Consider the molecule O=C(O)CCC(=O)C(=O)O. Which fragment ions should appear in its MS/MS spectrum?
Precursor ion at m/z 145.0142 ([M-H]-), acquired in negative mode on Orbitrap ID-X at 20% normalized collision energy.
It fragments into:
# s > 30 %
57.0340 [C3H5O-]; 101.0238 [C4H5O3-]
# m 5–30 %
73.0289 [C3H5O2-]; 145.0134
